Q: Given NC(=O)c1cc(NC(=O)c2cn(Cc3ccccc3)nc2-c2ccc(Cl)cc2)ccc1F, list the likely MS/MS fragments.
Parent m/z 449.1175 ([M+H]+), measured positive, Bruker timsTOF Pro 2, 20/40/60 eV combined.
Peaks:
{91.0556 ... 100; 205.0175 ... 28; 269.0852 ... 9; 295.0646 ... 2; 342.0454 ... 4; 432.0932 ... 17; 449.1193 ... 56}
Collision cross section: 199.1
